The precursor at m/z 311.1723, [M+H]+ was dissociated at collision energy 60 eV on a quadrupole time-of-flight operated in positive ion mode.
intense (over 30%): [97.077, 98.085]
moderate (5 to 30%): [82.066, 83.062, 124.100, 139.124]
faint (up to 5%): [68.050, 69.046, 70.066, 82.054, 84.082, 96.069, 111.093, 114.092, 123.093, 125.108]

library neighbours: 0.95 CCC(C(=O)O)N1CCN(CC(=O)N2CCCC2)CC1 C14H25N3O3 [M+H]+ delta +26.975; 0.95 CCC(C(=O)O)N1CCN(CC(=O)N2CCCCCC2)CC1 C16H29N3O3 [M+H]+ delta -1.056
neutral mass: 310.1641
candidate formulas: C14H22N4O4 (+3.0 ppm), C14H30O3S2 (+4.5 ppm), C14H25ClF2N2O (+8.6 ppm), C13H25F2N2O2P (+9.2 ppm); 23 CHNOPSFCl formulas within 10 ppm
formula: C14H22N4O4
fragments: 98.085 C5H10N2+; 97.077 C5H9N2+; 83.062 C4H7N2+
groups: carboxylic acid; amide; tertiary amine; piperazine
smiles: CCC(C(=O)O)N1CCN(CC(=O)Nc2cc(C)on2)CC1
